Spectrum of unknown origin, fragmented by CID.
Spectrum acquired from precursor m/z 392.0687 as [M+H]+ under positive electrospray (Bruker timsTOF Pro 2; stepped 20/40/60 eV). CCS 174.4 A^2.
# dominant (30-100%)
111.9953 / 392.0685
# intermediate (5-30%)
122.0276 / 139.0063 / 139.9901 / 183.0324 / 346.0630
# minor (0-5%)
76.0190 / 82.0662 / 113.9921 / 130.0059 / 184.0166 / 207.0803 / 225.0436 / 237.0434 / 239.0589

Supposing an [M+H]+ ion, M works out to 392.0687 - 1.0073 = 391.0614 Da.
For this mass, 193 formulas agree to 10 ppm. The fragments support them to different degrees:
C14H16Cl2FN5O3 0.0 ppm, 100%
C13H15F6N3S2 +0.7 ppm, 100%
C11H12F3N9S2 +1.3 ppm, 100%
C12H17N5O6S2 -1.5 ppm, 100%
C14H18ClN3O6S +2.4 ppm, 100%
Fragment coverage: C14H18ClN3O6S equals C13H15F6N3S2. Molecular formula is C14H18ClN3O6S (+2.4 ppm, RDBE 7).
Product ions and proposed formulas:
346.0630 C13H17ClN3O4S+, loss of formic acid (or H2O + CO) (CH2O2)
184.0166 C8H7ClNO2+, loss of C6H12N2O4S
139.9901 C6H3ClNO+, loss of C8H16N2O5S
122.0276 C3H8NO2S+, loss of C11H11ClN2O4
111.9953 C5H3ClN+, loss of C9H16N2O6S
76.0190 C5H2N+, loss of C9H17ClN2O6S
Each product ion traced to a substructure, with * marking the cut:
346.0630 *CN(CC1CN(C(=O)c2ccc(Cl)cn2)CCO1)S(C)(=O)=O
139.9901 *C(=O)c1ccc(Cl)cn1
122.0276 *CN(C*)S(C)(=O)=O
111.9953 *c1ccc(Cl)cn1
Conclusion: 2-(N-{[4-(5-chloropyridine-2-carbonyl)morpholin-2-yl]methyl}methanesulfonamido)acetic acid, C14H18ClN3O6S, CS(=O)(=O)N(CC(=O)O)CC1CN(C(=O)c2ccc(Cl)cn2)CCO1.
